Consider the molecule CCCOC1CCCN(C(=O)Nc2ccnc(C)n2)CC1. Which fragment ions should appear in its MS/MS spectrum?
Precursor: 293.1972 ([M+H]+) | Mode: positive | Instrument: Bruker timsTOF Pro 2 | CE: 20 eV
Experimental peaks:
m/z (Th)	INTENSITY	Annotation
98.0973	39	C6H12N+
111.0562	4	C5H7N2O+
130.0869	3
136.0514	75	C6H6N3O+
142.0870	10	C7H12NO2+
158.1548	100	C9H20NO+
184.1342	3	C10H18NO2+
293.1977	32	C15H25N4O2+
